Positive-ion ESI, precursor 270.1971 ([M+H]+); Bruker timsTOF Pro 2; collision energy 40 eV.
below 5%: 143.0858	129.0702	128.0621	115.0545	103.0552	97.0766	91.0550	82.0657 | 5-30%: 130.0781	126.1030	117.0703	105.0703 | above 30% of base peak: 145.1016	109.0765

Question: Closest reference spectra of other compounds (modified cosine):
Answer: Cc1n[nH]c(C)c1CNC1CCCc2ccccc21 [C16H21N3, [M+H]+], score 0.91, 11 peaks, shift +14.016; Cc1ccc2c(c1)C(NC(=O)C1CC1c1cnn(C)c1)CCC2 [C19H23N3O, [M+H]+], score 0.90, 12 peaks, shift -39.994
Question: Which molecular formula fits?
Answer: C17H23N3
Question: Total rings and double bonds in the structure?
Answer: 8
Question: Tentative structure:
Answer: C1(NCc2c(C)n[nH]c2C)CCCc2ccc(C)cc21
